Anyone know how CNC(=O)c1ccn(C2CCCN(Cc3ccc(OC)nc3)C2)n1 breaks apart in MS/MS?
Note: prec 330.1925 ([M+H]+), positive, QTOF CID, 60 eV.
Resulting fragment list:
65.039	30;
67.055	72;
77.039	36;
78.034	54;
92.050	52;
93.058	113;
94.066	492;
122.061	1000
Collision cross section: 181.1
